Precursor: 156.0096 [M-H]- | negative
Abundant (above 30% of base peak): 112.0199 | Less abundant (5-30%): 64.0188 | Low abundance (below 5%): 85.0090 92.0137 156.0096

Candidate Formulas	C4H6F3NS (-2.7 ppm), C3H9Cl2N3 (-3.0 ppm), C6H4FNO3 (-4.1 ppm); 4 CHNOPSFCl formulas within 5 ppm
Formula	C6H4FNO3
Fragments	112.0199 C5H3FNO-, 64.0188 C4H2N-
Name	5-FLUORO-2-HYDROXYNICOTINIC ACID
Smiles	OC(=O)c1cc(F)c[nH]c1=O
Instrument	Orbitrap ID-X
Collision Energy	30% (normalized)
